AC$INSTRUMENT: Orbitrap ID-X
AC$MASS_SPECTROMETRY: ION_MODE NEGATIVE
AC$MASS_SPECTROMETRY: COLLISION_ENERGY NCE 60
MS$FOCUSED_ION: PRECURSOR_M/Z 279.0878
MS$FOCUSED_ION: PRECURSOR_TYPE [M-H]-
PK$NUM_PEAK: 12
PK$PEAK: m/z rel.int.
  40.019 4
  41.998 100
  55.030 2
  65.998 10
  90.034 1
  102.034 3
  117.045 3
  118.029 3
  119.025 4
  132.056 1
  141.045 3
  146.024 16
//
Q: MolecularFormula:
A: C15H12N4O2
Q: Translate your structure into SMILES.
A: Cc1noc(-c2ccccc2C(=O)Nc2ccncc2)n1
